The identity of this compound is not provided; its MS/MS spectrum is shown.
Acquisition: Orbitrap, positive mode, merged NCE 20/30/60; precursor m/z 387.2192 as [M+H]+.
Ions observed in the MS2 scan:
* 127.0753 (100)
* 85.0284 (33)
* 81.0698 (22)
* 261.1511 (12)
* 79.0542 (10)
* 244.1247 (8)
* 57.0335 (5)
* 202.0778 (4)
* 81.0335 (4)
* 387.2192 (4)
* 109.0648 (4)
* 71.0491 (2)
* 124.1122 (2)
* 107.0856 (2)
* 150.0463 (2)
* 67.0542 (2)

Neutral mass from [M+H]+: 387.2192 - 1.0073 = 386.2119 Da.
Neutral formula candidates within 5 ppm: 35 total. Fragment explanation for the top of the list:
C12H29F2N8O2P 0.0 ppm, 99%
C21H27FN4O2 +0.3 ppm, 100%
C22H31N2O2P -1.0 ppm, 100%
Candidates C21H27FN4O2 and C22H31N2O2P explain the spectrum equally; C21H27FN4O2 is correct (+0.3 ppm, RDBE 10).
Key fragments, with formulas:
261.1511 C14H18FN4+, loss of C7H10O2
244.1247 C14H15FN3+, loss of C7H13NO2
127.0753 C7H11O2+, loss of C14H17FN4
85.0284 C4H5O2+, loss of C17H23FN4
81.0698 C6H9+, loss of C15H19FN4O2
79.0542 C6H7+, loss of C15H21FN4O2
57.0335 C3H5O+, loss of C18H23FN4O
Rough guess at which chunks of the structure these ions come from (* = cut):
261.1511 *NC1(C2CCN(c3ncc(C#N)cc3F)CC2)CC1
244.1247 *C1(C2CCN(c3ncc(C#N)cc3F)CC2)CC1
127.0753 *C(=O)CCC1CCCO1
ID: N#Cc1cnc(N2CCC(C3(NC(=O)CCC4CCCO4)CC3)CC2)c(F)c1  FORMULA: C21H27FN4O2
